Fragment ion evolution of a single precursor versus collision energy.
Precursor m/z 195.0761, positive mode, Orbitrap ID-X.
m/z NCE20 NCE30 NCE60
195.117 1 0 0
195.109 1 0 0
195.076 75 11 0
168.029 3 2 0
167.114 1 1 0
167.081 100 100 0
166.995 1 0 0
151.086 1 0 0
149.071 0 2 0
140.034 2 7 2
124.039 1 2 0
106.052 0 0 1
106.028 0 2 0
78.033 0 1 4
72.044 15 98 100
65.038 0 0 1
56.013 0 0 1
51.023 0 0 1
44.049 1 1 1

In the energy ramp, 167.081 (C8H11N2O2+) starts as the base peak and 72.044 (C3H6NO+) ends as it.
1. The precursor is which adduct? [M+H]+
2. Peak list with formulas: 167.081 C8H11N2O2+; 72.044 C3H6NO+
3. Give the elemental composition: C9H10N2O3
4. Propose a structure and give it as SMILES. CN(C)C(=O)c1ccc(C(=O)O)nc1
